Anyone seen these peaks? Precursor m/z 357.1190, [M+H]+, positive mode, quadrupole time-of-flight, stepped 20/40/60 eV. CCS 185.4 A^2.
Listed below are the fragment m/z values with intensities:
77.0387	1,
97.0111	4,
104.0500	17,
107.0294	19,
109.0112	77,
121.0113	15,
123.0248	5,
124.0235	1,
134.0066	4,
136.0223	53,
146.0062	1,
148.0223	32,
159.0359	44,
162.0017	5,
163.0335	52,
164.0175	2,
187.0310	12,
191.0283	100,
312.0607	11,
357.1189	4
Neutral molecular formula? C18H17FN4OS. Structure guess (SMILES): c1(C(CNc2oc(-c3ccccc3F)nc2C#N)N(C)C)cccs1.
